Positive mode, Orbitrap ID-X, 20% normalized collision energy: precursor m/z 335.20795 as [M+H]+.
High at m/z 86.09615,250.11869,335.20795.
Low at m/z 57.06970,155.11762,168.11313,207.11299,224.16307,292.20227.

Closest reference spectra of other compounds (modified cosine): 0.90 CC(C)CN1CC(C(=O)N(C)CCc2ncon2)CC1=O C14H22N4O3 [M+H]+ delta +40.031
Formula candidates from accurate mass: C17H26N4O3 (+0.5 ppm), C12H27ClN8O (+3.1 ppm), C12H26F4N4O2 (+4.4 ppm); 11 CHNOPSFCl formulas within 5 ppm
Which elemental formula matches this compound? C17H26N4O3
What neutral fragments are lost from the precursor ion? CHNO (isocyanic acid) to 292.20227
Are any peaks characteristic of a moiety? 57.06970 = butyl cation
Enter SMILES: C1CN(C(=O)C2CC(=O)N(CC(C)C)C2)CCC1Cc1ncon1
